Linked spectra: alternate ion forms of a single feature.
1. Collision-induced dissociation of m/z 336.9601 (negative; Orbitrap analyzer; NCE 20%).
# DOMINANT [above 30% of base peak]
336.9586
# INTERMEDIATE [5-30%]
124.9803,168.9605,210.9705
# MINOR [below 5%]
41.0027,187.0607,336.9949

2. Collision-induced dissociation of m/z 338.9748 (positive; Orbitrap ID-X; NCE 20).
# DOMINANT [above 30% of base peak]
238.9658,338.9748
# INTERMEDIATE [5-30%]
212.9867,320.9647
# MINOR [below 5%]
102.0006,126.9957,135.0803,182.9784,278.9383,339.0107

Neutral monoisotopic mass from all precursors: 337.9674 from 336.9601 as [M-H]-, 337.9675 from 338.9748 as [M+H]+.
Which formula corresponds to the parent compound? C14H8Cl2N2O2S
Determine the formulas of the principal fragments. from the [M-H]- precursor, 210.9705 C10H5Cl2O-
Elucidated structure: O=C(Nc1nccs1)c1ccc(-c2ccc(Cl)cc2Cl)o1
Identify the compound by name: 5-(2,4-dichlorophenyl)-N-(1,3-thiazol-2-yl)furan-2-carboxamide
